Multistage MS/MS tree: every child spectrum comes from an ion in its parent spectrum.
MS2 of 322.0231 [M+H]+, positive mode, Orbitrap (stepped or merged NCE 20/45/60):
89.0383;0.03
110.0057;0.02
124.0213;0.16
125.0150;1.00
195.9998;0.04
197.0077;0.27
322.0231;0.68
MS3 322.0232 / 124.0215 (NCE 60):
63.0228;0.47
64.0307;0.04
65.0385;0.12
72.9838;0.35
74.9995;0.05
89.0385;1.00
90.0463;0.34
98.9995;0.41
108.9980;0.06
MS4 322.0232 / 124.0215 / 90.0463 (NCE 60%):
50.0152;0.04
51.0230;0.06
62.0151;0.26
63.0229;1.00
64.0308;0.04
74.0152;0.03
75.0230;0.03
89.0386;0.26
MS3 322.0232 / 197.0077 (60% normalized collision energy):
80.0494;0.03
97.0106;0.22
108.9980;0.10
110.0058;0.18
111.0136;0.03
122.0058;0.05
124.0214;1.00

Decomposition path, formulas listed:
C14H13ClN3S2+, minus C7H6Cl gives C7H7N3S2+
Formula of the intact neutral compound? C14H12ClN3S2. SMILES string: Cn1c(SCc2ccccc2Cl)nnc1-c1cccs1.
